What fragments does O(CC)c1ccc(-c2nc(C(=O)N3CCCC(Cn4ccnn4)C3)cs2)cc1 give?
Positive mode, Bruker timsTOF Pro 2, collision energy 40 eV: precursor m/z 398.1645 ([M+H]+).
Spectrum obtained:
232.0433 (100, C12H10NO2S+), 204.0484 (21, C11H10NOS+), 160.0767 (17), 250.0544 (10, C15H10N2S+), 132.0453 (8), 176.0178 (5, C9H6NOS+), 273.0702 (4, C14H13N2O2S+), 153.0381 (3)
